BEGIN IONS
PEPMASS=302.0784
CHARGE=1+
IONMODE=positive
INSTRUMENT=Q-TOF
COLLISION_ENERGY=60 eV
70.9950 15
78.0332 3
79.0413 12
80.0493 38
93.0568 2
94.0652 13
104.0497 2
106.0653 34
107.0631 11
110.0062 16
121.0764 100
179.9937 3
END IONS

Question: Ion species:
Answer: [M+H]+
Question: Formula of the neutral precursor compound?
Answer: C15H15N3S2
Question: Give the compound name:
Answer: [1-(pyridin-4-yl)ethyl]({[2-(thiophen-2-yl)-1,3-thiazol-4-yl]methyl})amine
Question: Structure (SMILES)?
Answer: CC(NCc1csc(-c2cccs2)n1)c1ccncc1
